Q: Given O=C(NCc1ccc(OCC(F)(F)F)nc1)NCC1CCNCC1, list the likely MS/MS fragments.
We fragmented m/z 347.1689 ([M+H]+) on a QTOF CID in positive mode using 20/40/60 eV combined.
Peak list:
ProductMz;Abund
98.0969;37
115.1231;3
141.1029;100
162.0532;3
190.0483;13
207.0747;4
347.1700;21
Ion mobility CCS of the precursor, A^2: 171.4
